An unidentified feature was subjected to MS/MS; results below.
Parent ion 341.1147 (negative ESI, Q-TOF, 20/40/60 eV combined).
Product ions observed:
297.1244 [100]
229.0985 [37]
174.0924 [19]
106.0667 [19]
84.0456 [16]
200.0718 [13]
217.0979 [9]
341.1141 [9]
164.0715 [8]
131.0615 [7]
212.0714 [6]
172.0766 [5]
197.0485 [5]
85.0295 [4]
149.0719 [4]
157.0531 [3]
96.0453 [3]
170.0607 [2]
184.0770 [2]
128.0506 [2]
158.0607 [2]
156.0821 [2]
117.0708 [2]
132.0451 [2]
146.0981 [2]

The [M-H]- assignment implies a neutral mass of 341.1147 + 1.0073 = 342.1220 Da.
Formula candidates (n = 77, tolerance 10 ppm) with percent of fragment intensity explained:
C11H18N8O3S -0.8 ppm, 98%
C18H18N2O5 +1.2 ppm, 100%
C16H20F2N2O2S +1.8 ppm, 100%
C12H19N6O4P +4.2 ppm, 100%
Candidate C18H18N2O5 preferred (+1.2 ppm, RDBE 11); candidates such as C12H19N6O4P achieve the same coverage only with more heteroatom kinds.
Peak-by-peak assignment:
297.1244 C17H17N2O3-, loss of carbon dioxide (CO2)
229.0985 C13H13N2O2-, loss of C5H4O3
174.0924 C11H12NO-, loss of C7H5NO4
106.0667 C7H8N-, loss of C11H9NO5
84.0456 C4H6NO-, loss of C14H11NO4
In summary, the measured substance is C(NC(=O)c1ccccc1N(C)C(=O)C1CC1)c1ccc(C(=O)O)o1, of composition C18H18N2O5.
